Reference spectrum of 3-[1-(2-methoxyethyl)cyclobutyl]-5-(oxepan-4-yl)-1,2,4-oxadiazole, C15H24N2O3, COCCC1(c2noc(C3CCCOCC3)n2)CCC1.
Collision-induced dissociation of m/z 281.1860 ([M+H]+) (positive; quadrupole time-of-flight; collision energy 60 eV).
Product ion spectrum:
77.0392 390 C6H5+
79.0546 999 C6H7+
80.0498 129
81.0704 702 C6H9+
95.0371 112 C5H5NO+
95.0608 455 C5H7N2+
110.0606 289
123.0919 117 C7H11N2+
